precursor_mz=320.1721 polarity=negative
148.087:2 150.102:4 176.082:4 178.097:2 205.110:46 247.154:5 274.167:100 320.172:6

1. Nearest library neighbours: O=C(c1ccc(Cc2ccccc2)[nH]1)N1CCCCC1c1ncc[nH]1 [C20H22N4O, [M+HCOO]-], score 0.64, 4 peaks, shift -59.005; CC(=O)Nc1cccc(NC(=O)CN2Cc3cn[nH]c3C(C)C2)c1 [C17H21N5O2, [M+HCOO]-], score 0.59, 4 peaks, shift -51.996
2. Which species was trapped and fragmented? [M+HCOO]-
3. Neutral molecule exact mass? 275.1746
4. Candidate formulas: C9H21F4N5 (+2.1 ppm), C14H21N5O (-2.6 ppm), C11H22FN5O2 (-6.7 ppm), C14H26FNOS (+7.2 ppm), C12H26N3O2P (-8.6 ppm); 8 CHNOPSFCl formulas within 10 ppm
5. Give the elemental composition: C14H21N5O
6. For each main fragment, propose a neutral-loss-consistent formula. 274.167 C14H20N5O-; 247.154 C13H19N4O-; 205.110 C10H13N4O-; 176.082 C9H10N3O-; 150.102 C8H12N3-
7. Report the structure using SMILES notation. CC(C)(C#N)CNC(=O)NCC1CCc2nccn2C1
8. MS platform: Bruker timsTOF Pro 2
9. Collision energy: 20/40/60 eV combined
10. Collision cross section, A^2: 180.4
